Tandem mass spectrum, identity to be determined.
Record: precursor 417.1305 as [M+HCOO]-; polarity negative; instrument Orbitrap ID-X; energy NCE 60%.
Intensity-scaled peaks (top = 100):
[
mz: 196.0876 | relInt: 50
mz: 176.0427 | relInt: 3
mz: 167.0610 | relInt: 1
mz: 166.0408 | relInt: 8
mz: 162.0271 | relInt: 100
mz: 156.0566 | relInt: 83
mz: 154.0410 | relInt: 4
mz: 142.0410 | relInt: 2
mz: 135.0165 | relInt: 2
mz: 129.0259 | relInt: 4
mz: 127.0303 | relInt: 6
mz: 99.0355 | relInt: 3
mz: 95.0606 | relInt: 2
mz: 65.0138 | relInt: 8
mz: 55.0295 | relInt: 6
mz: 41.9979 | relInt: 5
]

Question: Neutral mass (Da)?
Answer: 372.1322
Question: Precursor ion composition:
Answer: C16H17F4N6O3-
Question: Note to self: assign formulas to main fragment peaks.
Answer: 156.0566 C9H6N3-, 127.0303 C8H3N2-, 41.9979 CNO-
Question: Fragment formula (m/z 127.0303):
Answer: C8H3N2-
Question: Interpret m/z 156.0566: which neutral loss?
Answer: C7H11F4N3O3
Question: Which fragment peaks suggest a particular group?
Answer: 41.9979 = cyanate
Question: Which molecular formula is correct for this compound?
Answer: C15H16F4N6O
Question: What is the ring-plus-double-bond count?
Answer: 9
Question: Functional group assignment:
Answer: pyrimidine, trifluoromethyl, aryl fluoride
Question: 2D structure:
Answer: n1cnc(N2CC(CN(C)c3nc(C)c(F)c(=O)[nH]3)C2)cc1C(F)(F)F
